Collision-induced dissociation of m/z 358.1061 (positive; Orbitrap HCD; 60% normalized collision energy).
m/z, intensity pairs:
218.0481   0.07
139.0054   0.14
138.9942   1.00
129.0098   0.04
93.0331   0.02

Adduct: [M+H]+
Formula: C17H16ClN5O2
Smiles: Cc1cc(NC(=O)c2ccccc2Cl)n(-c2nc(=O)c(C)c(C)[nH]2)n1
